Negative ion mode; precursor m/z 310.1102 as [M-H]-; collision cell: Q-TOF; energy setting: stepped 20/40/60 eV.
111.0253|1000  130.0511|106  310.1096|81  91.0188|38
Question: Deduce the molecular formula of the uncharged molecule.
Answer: C15H18FNO5
Question: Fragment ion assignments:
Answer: 130.0511 C5H8NO3-, 111.0253 C6H4FO-, 91.0188 C6H3O-
Question: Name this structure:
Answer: 4-[4-(2-fluorophenoxy)butanoyl]morpholine-3-carboxylic acid
Question: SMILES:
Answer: O=C(O)C1COCCN1C(=O)CCCOc1ccccc1F
